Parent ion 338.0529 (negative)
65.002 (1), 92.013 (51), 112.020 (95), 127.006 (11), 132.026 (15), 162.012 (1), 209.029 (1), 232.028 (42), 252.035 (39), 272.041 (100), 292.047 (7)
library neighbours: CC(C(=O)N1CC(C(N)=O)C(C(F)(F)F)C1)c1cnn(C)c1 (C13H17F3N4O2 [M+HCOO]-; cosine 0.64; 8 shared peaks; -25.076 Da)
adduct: [M+HCOO]-
formula: C11H11ClF3N3O
fragments: 292.047 C11H10ClF3N3O-, 272.041 C11H9ClF2N3O-, 252.035 C11H8ClFN3O-, 232.028 C11H7ClN3O-, 132.026 C5H4F2NO-, 127.006 C5H4ClN2-, 92.013 C5H2NO-
smiles: c1cc(N2CC(C(N)=O)C(C(F)(F)F)C2)ncc1Cl
name: (3S,4S)-1-(5-chloropyridin-2-yl)-4-(trifluoromethyl)pyrrolidine-3-carboxamide
instrument: Bruker timsTOF Pro 2
collision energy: stepped 20/40/60 eV
ccs: 168.3
